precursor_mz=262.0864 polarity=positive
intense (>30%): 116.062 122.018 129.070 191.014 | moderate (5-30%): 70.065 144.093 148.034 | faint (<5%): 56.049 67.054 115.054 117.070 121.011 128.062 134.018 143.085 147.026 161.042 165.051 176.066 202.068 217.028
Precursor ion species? [M+H]+. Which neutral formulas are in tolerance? C12H14F3NS (-3.0 ppm), C9H15N3O4S (+3.1 ppm), C12H12ClN5 (+3.8 ppm), C7H17F2N3OS2 (+3.9 ppm); 15 CHNOPSFCl formulas within 5 ppm. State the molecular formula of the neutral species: C12H14F3NS. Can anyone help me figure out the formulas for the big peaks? 191.014 C8H6F3S+, 148.034 C9H8S+, 144.093 C11H12+, 129.070 C10H9+, 122.018 C7H6S+, 116.062 C9H8+, 115.054 C9H7+, 70.065 C4H8N+. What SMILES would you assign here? FC(F)(F)Sc1ccc(C2CCCNC2)cc1. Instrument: Orbitrap ID-X. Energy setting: NCE 60.
